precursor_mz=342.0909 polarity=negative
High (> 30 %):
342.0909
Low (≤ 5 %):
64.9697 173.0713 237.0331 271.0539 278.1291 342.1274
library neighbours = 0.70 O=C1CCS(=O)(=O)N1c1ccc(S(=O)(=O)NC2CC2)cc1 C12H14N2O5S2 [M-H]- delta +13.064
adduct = [M-H]-
candidate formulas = C17H20ClF2NS (+2.5 ppm), C17H17N3O3S (-2.6 ppm), C10H19F5NO4P (+2.9 ppm), C7H18ClF4N7S (+3.7 ppm), C9H15F6N3O4 (+4.4 ppm); 42 CHNOPSFCl formulas within 5 ppm
formula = C17H17N3O3S
fragments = 237.0331 C10H9N2O3S-, 64.9697 HO2S-
groups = sulfonamide, benzene ring
smiles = CCc1nnc(-c2cccc(S(=O)(=O)NCc3ccccc3)c2)o1
name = N-benzyl-3-(5-ethyl-1,3,4-oxadiazol-2-yl)benzene-1-sulfonamide
instrument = Orbitrap ID-X
collision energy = NCE 20
